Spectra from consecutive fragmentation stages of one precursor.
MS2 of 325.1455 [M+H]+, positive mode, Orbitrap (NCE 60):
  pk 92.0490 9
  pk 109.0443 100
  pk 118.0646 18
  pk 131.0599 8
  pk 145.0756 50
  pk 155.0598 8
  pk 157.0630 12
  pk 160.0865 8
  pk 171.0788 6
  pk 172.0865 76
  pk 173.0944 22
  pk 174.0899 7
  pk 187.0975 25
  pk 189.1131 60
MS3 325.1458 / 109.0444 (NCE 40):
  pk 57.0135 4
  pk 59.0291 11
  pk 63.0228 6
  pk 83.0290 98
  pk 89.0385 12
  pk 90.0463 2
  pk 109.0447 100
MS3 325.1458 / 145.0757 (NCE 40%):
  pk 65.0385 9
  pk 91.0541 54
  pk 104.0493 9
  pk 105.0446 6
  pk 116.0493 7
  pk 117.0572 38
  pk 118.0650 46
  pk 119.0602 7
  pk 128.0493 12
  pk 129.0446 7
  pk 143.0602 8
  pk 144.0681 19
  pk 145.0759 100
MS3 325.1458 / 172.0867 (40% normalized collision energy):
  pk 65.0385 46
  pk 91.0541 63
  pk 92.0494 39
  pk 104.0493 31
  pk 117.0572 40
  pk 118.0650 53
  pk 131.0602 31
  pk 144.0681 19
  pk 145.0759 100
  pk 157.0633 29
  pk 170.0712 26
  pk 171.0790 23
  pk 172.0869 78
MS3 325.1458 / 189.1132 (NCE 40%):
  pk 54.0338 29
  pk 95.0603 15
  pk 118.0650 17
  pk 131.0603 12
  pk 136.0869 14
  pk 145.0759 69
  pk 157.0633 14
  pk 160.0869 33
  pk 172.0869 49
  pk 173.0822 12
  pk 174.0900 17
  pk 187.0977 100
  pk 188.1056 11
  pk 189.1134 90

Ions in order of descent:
C18H18FN4O+, minus C11H12N4O gives C7H6F+
C18H18FN4O+, minus C8H8FNO gives C10H10N3+
C18H18FN4O+, minus C8H5FO gives C10H13N4+
formula: C18H17FN4O
smiles: Cn1nccc1-c1cncc(CNC(=O)Cc2ccc(F)cc2)c1
